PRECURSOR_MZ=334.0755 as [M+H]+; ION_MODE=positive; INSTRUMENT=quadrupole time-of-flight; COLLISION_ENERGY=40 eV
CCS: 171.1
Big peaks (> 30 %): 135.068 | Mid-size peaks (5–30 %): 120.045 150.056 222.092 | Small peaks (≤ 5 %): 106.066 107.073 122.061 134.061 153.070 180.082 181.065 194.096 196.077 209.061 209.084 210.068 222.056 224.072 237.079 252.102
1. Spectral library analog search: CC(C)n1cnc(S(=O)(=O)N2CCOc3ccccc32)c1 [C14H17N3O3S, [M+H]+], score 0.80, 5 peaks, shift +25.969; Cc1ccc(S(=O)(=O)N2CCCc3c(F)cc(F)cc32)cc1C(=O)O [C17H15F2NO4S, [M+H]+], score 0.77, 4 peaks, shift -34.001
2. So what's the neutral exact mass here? 333.0671
3. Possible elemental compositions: C13H17Cl2F4N (+2.4 ppm), C16H15NO5S (+3.4 ppm), C10H18Cl2FN3O4 (+7.2 ppm), C13H17ClFN3O2S (-9.5 ppm); 76 CHNOPSFCl formulas within 10 ppm
4. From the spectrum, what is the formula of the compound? C16H15NO5S
5. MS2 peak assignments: 135.068 C8H9NO+; 134.061 C8H8NO+; 120.045 C7H6NO+
6. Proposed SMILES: Cc1ccc(S(=O)(=O)N2CCOc3ccccc32)c(C(=O)O)c1
